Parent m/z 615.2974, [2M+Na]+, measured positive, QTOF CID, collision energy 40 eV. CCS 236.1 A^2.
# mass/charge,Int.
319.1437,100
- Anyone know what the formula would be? C15H21FN2O3
